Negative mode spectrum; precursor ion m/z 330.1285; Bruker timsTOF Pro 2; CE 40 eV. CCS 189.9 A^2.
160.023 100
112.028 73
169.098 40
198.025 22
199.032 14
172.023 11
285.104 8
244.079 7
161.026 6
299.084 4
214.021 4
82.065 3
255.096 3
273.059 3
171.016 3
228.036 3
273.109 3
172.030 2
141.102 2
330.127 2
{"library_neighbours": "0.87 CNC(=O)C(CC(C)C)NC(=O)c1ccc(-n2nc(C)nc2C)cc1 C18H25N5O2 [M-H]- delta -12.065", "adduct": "[M-H]-", "candidate_formulas": "C9H23ClFN7OS (+0.1 ppm), C17H21N3O2S (+1.0 ppm), C16H26ClNO2S (-4.5 ppm), C10H26N3O5PS (+8.1 ppm), C13H17N9S (+9.1 ppm); 52 CHNOPSFCl formulas within 10 ppm", "formula": "C17H21N3O2S", "smiles": "CNC(=O)C(CC(C)C)NC(=O)c1ccc(-c2cscn2)cc1"}
